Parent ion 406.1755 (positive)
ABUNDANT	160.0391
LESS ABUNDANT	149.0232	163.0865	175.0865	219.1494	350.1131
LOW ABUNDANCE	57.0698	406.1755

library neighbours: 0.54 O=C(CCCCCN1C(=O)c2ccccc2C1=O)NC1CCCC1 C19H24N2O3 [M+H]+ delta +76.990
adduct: [M+H]+
neutral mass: 405.1689
candidate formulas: C13H21F2N9O4 (-0.6 ppm), C13H29F2N5O3S2 (+0.6 ppm), C23H23N3O4 (-1.6 ppm), C20H24FN3O5 (-4.4 ppm), C21H22F3N3O2 (+4.5 ppm); 58 CHNOPSFCl formulas within 5 ppm
formula: C23H23N3O4
fragments: 350.1131 C19H16N3O4+; 219.1494 C13H19N2O+; 175.0865 C10H11N2O+; 163.0865 C9H11N2O+; 160.0391 C9H6NO2+
groups: amide; lactam; imide; benzene ring
smiles: C1Cc2cc(NC(=O)CN3C(=O)c4ccccc4C3=O)ccc2N(CC(C)C)C1=O
instrument: Orbitrap ID-X
collision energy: NCE 45
